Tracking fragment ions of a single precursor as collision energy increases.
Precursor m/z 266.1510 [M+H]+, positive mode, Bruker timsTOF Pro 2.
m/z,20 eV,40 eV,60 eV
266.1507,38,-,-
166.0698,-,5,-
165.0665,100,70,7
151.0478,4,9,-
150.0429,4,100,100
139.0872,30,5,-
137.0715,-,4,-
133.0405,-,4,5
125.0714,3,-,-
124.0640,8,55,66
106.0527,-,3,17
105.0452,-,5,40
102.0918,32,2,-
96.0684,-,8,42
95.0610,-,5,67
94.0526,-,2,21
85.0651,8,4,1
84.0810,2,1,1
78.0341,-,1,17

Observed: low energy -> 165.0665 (C8H9N2O2+) base peak; high energy -> 150.0429 (C7H6N2O2+) base peak.
1. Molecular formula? C13H19N3O3
2. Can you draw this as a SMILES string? COc1ncc(C)cc1NC(=O)NCC1CCCO1
3. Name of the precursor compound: 1-(2-methoxy-5-methylpyridin-3-yl)-3-[(oxolan-2-yl)methyl]urea
